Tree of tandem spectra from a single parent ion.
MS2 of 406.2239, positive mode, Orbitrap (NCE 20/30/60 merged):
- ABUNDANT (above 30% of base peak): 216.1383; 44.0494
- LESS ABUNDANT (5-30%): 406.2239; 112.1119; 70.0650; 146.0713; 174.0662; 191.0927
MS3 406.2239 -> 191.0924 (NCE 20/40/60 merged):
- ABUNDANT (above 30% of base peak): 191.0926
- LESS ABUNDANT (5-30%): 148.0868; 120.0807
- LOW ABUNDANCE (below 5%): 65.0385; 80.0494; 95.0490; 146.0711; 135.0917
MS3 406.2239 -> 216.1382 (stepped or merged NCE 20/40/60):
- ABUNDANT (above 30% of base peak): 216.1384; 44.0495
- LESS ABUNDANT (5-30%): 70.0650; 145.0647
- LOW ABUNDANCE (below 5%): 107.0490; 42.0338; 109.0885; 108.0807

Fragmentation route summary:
C23H28N5O2+ -(C14H17NO)-> C9H11N4O+
C23H28N5O2+ -(C9H10N4O)-> C14H18NO+
{"adduct": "[M+H]+", "formula": "C23H27N5O2", "smiles": "Cc1cc(C(=O)NC2CC3(CCN(C)CC3)Oc3ccccc32)c2c(C)[nH]nc2n1"}
